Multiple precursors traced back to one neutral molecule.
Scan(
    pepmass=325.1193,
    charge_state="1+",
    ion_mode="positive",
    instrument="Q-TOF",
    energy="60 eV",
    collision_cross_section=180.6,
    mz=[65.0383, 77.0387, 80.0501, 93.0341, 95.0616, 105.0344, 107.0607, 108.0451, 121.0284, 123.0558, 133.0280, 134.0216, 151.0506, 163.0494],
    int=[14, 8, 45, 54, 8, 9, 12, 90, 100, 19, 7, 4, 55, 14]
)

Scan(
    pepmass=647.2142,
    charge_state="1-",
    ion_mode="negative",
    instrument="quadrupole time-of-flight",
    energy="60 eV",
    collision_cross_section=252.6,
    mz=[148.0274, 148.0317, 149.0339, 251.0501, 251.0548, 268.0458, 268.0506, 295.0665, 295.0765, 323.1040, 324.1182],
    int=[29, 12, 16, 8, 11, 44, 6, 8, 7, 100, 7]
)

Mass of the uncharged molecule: 324.1120 from 325.1193 as [M+H]+; 324.1107 from 647.2142 as [2M-H]-.
Question: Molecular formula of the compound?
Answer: C18H16N2O4
Question: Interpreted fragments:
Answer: from the [M+H]+ precursor, 151.0506 C7H7N2O2+; 123.0558 C6H7N2O+; 121.0284 C7H5O2+; 108.0451 C6H6NO+; 93.0341 C6H5O+
Question: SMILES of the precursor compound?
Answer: O=C(Nc1ccc2oc(=O)[nH]c2c1)c1ccccc1OC1CCC1
Question: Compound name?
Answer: 2-cyclobutoxy-N-(2-oxo-2,3-dihydro-1,3-benzoxazol-5-yl)benzamide
